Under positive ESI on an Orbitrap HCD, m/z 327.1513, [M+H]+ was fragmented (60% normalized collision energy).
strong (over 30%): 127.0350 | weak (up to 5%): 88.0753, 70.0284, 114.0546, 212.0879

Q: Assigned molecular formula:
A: C16H20F2N2O3
Q: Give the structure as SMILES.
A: O=C(C1CN(Cc2ccc(F)c(F)c2)CCO1)N1CCOCC1
